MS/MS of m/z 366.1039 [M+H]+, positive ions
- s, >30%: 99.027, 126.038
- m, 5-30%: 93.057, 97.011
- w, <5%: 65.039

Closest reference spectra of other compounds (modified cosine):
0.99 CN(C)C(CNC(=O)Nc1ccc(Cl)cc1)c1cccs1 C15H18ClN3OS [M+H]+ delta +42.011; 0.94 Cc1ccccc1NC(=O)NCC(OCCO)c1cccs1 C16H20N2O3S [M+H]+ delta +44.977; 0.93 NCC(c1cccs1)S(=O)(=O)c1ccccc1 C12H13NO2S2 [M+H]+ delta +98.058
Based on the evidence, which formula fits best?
C17H20ClN3O2S
Predicted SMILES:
c1ccc(NC(=O)NCC(c2cccs2)N2CCOCC2)cc1Cl
MS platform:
Orbitrap ID-X
Which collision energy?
NCE 60%
